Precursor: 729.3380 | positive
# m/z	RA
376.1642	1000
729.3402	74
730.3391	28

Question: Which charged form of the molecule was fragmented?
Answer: [2M+Na]+
Question: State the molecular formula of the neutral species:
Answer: C20H23N3O3
Question: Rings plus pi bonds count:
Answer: 11
Question: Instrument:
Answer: Bruker timsTOF Pro 2
Question: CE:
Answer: 20 eV
Question: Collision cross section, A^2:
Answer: 272.9
